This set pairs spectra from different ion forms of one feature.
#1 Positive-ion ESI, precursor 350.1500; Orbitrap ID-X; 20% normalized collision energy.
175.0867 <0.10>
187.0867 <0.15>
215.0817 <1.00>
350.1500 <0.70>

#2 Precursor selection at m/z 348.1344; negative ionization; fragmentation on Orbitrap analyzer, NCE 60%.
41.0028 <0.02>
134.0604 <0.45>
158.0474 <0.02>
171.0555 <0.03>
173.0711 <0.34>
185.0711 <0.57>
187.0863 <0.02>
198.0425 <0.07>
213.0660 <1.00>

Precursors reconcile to 349.1427 from 350.1500 as [M+H]+; 349.1417 from 348.1344 as [M-H]-.
Formula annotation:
C20H19N3O3
Assign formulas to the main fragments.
from the [M-H]- precursor, 213.0660 C12H9N2O2-, 198.0425 C11H6N2O2-, 185.0711 C11H9N2O-, 173.0711 C10H9N2O-, 134.0604 C8H8NO-
SMILES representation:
CCc1nc(OCC(=O)Nc2cccc(C(C)=O)c2)c2ccccc2n1
